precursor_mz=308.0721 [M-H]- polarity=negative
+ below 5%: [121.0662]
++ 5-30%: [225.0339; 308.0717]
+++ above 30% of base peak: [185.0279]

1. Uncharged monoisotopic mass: 309.0783
2. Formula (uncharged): C13H15N3O4S
3. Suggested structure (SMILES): CCOc1cccc(S(=O)(=O)Nc2noc(C3CC3)n2)c1
4. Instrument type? Bruker timsTOF Pro 2
5. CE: 20 eV
